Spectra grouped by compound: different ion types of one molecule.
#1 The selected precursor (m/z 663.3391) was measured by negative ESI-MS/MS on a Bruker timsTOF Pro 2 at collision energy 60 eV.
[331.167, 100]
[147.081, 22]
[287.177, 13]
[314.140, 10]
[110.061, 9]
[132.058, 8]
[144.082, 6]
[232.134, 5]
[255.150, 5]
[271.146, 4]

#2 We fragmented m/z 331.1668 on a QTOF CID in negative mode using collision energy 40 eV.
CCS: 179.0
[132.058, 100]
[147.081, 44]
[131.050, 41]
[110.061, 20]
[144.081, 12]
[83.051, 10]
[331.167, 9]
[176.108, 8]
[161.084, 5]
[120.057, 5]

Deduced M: 332.1732 from 663.3391 as [2M-H]-; 332.1741 from 331.1668 as [M-H]-.
1. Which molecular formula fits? C18H24N2O4
2. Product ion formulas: from the [M-H]- precursor, 147.081 C10H11O-, 144.081 C10H10N-, 132.058 C9H8O-, 131.050 C9H7O-, 110.061 C6H8NO-
3. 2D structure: COc1cccc2c1CCN(C(=O)C1CCC(C(=O)O)NC1)CC2
